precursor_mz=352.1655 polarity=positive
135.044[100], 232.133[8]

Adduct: [M+H]+
Neutral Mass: 351.1583
Formula: C20H21N3O3
Smiles: COc1ccccc1C(=O)N1CCCC(COc2cc(C#N)ccn2)C1
Instrument: Orbitrap ID-X
Collision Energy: NCE 30%
